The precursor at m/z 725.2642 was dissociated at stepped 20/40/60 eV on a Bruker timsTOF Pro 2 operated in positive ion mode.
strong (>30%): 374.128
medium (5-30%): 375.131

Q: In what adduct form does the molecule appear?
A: [2M+Na]+
Q: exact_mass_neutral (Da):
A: 351.1383
Q: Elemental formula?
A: C20H18FN3O2
Q: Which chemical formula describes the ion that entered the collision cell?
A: C40H36F2N6NaO4+
Q: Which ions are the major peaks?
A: 374.128 C20H18FN3NaO2+
